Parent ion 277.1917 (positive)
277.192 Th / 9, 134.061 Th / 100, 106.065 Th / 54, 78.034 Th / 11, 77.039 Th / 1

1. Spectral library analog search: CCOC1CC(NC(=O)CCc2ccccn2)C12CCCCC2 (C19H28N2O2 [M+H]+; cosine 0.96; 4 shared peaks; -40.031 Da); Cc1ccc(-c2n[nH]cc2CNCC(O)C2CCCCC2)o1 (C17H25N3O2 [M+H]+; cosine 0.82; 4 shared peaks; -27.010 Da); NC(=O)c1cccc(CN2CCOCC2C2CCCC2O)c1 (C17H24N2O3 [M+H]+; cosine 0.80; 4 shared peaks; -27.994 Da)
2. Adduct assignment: [M+H]+
3. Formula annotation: C16H24N2O2
4. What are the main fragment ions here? 134.061 C8H8NO+; 106.065 C7H8N+; 78.034 C5H4N+
5. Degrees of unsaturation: 6
6. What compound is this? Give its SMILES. c1(CCC(=O)NCC2CCOC2C(C)C)ccccn1
7. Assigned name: N-{[(2R,3R)-2-(propan-2-yl)oxolan-3-yl]methyl}-3-(pyridin-2-yl)propanamide
8. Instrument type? Bruker timsTOF Pro 2
9. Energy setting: 20/40/60 eV combined
10. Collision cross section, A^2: 169.5
